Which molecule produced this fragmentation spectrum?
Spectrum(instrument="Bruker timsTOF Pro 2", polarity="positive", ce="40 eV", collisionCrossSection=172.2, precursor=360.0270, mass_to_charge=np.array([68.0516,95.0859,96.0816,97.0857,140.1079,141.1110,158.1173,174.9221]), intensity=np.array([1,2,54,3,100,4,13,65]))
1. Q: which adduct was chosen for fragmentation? [M+H]+
2. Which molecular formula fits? C14H18BrNO3S
3. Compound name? 3-{1-[2-(5-bromothiophen-2-yl)acetyl]piperidin-3-yl}propanoic acid
4. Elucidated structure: O=C(O)CCC1CCCN(C(=O)Cc2ccc(Br)s2)C1
